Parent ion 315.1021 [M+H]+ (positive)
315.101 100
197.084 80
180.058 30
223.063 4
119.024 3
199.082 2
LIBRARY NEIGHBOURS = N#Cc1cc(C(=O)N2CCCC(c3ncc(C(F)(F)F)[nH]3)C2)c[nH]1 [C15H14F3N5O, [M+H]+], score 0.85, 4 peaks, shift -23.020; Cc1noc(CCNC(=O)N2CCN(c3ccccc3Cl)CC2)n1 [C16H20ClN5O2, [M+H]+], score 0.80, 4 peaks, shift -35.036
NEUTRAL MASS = 314.0934
FORMULA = C16H15ClN4O
SMILES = N#Cc1c[nH]c(C(=O)NC2CCN(c3cccc(Cl)c3)C2)c1
INSTRUMENT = Bruker timsTOF Pro 2
COLLISION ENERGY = 20 eV
CCS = 182.1
